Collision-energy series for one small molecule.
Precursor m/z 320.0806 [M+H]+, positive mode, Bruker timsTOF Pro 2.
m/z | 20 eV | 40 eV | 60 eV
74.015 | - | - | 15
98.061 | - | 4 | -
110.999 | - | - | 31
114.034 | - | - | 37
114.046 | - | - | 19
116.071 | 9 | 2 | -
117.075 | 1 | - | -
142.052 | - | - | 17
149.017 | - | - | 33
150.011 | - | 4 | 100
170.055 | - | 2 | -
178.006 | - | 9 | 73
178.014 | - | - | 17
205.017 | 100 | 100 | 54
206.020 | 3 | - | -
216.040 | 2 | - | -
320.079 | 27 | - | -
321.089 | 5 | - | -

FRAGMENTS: 205.017 C10H6ClN2O+, 142.052 C6H8NO3+, 110.999 C6H4Cl+, 74.015 C6H2+
FORMULA: C15H14ClN3O3
SMILES: O=C(O)C1CCN(C(=O)c2c[nH]nc2-c2cccc(Cl)c2)C1
NAME: 1-[3-(3-chlorophenyl)-1H-pyrazole-4-carbonyl]pyrrolidine-3-carboxylic acid
